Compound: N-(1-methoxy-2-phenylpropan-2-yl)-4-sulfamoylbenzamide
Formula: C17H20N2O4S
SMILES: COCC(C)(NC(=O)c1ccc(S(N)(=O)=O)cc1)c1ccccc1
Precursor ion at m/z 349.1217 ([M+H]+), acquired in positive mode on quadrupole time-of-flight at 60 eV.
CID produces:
75.0225,11 <C6H3+>
77.0405,13
78.0462,7 <C6H6+>
91.0544,67
105.0371,7
115.0547,100 <C9H7+>
116.0634,5 <C9H8+>
117.0630,11
117.0708,30 <C9H9+>
117.0736,7
119.0470,7
119.0869,5 <C9H11+>
121.0283,10
121.0489,6
134.0752,6
185.0123,4
CCS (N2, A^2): 185.2
